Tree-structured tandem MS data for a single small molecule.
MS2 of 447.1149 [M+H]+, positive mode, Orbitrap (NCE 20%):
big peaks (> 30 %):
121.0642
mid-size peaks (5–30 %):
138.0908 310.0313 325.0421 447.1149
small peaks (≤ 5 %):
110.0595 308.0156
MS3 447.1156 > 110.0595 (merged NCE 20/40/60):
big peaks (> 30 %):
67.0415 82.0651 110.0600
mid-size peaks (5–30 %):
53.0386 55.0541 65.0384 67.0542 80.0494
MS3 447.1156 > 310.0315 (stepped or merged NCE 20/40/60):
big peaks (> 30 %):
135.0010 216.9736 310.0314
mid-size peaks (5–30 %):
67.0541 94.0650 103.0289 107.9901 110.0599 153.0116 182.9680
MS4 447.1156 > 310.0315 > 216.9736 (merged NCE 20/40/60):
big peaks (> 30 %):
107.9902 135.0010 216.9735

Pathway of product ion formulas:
C20H23N4O4S2+ -(C14H15N3O3S2)-> C6H8NO+
C20H23N4O4S2+ -(C8H11NO)-> C12H12N3O3S2+
1. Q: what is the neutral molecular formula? C20H22N4O4S2
2. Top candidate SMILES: COc1cccc(CNC(=O)C2CCCN(S(=O)(=O)c3cccc4nsnc34)C2)c1
3. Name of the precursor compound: 1-(2,1,3-benzothiadiazol-4-ylsulfonyl)-N-(3-methoxybenzyl)-3-piperidinecarboxamide
